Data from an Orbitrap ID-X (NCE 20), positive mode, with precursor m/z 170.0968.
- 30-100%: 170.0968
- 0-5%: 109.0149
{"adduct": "[M]+", "formula": "C12H12N+"}
